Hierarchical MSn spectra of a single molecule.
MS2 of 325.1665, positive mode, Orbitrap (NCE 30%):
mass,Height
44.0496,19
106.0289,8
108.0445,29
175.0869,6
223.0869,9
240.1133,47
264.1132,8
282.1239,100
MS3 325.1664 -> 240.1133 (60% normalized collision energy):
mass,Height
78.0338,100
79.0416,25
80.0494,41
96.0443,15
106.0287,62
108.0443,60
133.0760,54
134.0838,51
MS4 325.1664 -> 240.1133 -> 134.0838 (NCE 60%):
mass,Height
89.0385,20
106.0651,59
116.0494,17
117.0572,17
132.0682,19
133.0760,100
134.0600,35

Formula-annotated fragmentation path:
C18H21N4O2+ -(C4H7NO)-> C14H14N3O+ -(C6H4NO)-> C8H10N2+
Determine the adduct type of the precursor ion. [M+H]+
Based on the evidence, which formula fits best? C18H20N4O2
Any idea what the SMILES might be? C1CN(C(=O)c2cccnc2)c2ccc(NC(=O)CC(C)N)cc21
